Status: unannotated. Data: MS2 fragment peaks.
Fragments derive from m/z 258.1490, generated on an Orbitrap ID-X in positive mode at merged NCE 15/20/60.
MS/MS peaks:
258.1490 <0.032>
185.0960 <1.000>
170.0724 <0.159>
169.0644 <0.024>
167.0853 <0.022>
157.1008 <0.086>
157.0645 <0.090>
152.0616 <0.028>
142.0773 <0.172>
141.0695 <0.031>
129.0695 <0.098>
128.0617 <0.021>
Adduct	[M+H]+
Formula	C16H19NO2
Smiles	CCC(=O)NCC=C1CCc2ccc3c(c21)CCO3
